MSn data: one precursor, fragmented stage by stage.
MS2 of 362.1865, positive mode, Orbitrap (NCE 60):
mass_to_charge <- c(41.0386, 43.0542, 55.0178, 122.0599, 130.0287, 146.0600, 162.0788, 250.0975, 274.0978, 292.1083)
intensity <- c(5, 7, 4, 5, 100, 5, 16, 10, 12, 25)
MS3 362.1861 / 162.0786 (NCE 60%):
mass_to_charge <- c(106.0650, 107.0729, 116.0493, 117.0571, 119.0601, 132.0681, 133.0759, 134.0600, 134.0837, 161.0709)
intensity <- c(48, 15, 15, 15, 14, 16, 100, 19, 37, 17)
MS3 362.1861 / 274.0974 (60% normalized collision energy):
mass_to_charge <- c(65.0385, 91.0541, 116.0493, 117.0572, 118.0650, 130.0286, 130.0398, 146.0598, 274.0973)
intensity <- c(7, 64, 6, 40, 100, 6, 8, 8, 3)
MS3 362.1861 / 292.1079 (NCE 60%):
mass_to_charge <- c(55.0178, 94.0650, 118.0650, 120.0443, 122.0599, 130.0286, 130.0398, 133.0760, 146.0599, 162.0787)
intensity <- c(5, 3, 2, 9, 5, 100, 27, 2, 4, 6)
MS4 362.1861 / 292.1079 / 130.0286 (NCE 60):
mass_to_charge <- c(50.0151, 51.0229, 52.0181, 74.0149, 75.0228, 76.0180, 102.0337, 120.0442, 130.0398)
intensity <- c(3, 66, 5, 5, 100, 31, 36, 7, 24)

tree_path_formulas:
C22H24N3O2+, minus C13H14NO gives C9H10N2O+
C22H24N3O2+, minus C5H12O gives C17H12N3O+
C22H24N3O2+, minus C5H10 gives C17H14N3O2+, minus C9H10N2O gives C8H4NO+
1. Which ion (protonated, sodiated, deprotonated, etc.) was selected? [M+H]+
2. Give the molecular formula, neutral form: C22H23N3O2
3. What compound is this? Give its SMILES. CC(C)CCN1C(=O)CCc2cc(NC(=O)c3ccc(C#N)cc3)ccc21
